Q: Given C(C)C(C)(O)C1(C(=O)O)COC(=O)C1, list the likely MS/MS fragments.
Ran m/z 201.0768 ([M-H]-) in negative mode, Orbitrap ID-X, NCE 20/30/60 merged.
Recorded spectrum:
S [above 30% of base peak]:
59.0135 [C2H3O2-] / 127.0760 [C7H11O2-] / 201.0762 [C9H13O5-]
M [5-30%]:
41.0029 [C2HO-] / 71.0499 [C4H7O-] / 99.0812 [C6H11O-] / 111.0448 [C6H7O2-] / 157.0866 [C8H13O3-] / 183.0657 [C9H11O4-]
W [below 5%]:
85.0655 [C5H9O-] / 139.0761 [C8H11O2-] / 153.0554 [C8H9O3-]
